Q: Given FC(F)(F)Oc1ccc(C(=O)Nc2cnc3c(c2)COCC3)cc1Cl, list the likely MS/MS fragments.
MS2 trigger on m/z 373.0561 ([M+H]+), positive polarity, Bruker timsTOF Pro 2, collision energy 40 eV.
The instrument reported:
above 30% of base peak	343.0465 [C15H11ClF3N2O2+] / 373.0571 [C16H13ClF3N2O3+]
5-30%	122.0607 / 152.0712 / 222.9780 [C8H3ClF3O2+]
below 5%	94.0660 / 147.0560
CCS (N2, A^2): 187.4
